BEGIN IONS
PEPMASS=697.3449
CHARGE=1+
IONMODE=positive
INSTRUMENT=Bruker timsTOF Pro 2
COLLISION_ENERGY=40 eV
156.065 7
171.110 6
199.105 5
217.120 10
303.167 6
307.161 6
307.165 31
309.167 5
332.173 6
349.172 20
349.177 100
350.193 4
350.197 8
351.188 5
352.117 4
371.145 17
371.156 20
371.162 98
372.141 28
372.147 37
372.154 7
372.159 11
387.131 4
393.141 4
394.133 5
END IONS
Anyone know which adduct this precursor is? [2M+H]+. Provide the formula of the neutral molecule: C18H24N2O5. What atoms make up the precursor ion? C36H49N4O10+. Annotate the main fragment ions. 349.177 C18H25N2O5+; 307.165 C16H23N2O4+; 217.120 C9H17N2O4+; 156.065 C7H10NO3+. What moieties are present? carboxylic acid, amide, benzene ring, morpholine. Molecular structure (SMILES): CC(=O)N(CC(=O)O)CC1CN(C(=O)Cc2ccccc2C)CCO1.
